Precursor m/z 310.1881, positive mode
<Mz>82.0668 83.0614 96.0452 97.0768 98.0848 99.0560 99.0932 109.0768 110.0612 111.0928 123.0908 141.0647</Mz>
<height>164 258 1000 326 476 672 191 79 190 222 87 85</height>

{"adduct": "[M+H]+", "neutral_mass": "309.1801", "formula": "C14H23N5O3", "fragments": "99.0560 C4H7N2O+; 98.0848 C5H10N2+; 97.0768 C5H9N2+; 96.0452 C5H6NO+; 83.0614 C4H7N2+", "smiles": "CNC(=O)NC(=O)CCN1CCN(Cc2cc(C)no2)CC1", "name": "3-methyl-1-(3-{4-[(3-methyl-1,2-oxazol-5-yl)methyl]piperazin-1-yl}propanoyl)urea", "instrument": "Bruker timsTOF Pro 2", "collision_energy": "60 eV", "ccs": "176.6"}
